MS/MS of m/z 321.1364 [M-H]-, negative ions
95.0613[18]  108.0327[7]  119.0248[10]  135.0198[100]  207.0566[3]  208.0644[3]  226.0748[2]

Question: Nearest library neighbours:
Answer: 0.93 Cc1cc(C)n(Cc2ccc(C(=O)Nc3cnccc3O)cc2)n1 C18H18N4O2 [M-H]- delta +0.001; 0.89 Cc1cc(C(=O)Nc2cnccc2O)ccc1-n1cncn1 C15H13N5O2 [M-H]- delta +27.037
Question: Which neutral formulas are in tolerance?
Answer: C18H18N4O2 (+2.2 ppm), C10H22N6O4S (+4.2 ppm), C13H24FN2O4P (-6.5 ppm), C12H23ClN4O4 (+9.0 ppm); 39 CHNOPSFCl formulas within 10 ppm
Question: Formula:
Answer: C18H18N4O2
Question: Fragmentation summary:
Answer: 135.0198 C6H3N2O2-; 119.0248 C6H3N2O-; 108.0327 C5H4N2O-; 95.0613 C5H7N2-
Question: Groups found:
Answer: amide; benzene ring; pyridine; pyrazole
Question: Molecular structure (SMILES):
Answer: Cc1cc(C)n(Cc2cccc(C(=O)Nc3cnccc3O)c2)n1
Question: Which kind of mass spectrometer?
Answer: Bruker timsTOF Pro 2
Question: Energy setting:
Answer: 60 eV
Question: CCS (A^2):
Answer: 185.3
